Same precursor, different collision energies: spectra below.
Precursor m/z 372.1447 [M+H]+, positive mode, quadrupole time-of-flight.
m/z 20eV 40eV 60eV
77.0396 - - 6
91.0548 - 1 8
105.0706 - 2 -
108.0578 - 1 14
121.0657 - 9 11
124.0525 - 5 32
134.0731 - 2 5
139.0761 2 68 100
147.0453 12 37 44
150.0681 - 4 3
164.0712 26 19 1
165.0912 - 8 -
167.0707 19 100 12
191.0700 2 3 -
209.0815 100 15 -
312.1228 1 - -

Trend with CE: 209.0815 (C11H13O4+) dominant early, 139.0761 (C8H11O2+) dominant late.
- Assign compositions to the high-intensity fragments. 209.0815 C11H13O4+, 167.0707 C9H11O3+, 164.0712 C9H10NO2+, 147.0453 C9H7O2+, 139.0761 C8H11O2+, 124.0525 C7H8O2+, 121.0657 C8H9O+, 108.0578 C7H8O+
- what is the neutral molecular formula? C20H21NO6
- Elucidated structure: COc1ccc(C(CC(=O)O)NC(=O)c2ccc3c(c2)CCO3)cc1OC
